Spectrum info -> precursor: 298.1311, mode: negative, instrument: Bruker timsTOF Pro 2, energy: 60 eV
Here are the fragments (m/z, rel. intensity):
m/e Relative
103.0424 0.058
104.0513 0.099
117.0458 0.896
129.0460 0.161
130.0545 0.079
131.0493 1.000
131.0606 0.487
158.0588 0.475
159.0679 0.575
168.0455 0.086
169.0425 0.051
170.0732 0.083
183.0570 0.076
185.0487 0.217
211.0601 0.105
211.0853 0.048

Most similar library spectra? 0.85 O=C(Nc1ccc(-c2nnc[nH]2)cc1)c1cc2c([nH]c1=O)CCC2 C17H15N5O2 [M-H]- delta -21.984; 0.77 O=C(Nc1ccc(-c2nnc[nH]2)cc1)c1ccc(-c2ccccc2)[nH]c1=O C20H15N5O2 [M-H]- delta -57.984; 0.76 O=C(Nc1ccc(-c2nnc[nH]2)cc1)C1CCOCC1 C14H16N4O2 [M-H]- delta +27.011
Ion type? [M-H]-
Molecular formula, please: C15H17N5O2
Ion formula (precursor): C15H16N5O2-
Structure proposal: C(=O)(Nc1ccc(-c2nnc[nH]2)cc1)C1CC(=O)N(CC)C1
